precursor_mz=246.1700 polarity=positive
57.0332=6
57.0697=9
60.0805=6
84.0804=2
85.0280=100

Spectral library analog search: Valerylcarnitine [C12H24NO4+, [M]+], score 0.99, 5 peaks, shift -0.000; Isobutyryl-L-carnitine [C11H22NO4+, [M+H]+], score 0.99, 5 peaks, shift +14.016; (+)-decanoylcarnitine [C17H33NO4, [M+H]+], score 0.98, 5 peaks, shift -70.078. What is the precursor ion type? [M]+. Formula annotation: C12H24NO4+. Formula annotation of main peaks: 85.0280 C4H5O2+; 60.0805 C3H10N+; 57.0697 C4H9+; 57.0332 C3H5O+. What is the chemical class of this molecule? Organonitrogen compounds / Quaternary ammonium salts. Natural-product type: Fatty acids > Fatty esters. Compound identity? isovaleryl-l-carnitine. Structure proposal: C(=O)(O)CC(C[N+](C)(C)C)OC(=O)CC(C)C. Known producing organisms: Panax ginseng. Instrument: Orbitrap ID-X. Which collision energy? 60% (normalized).
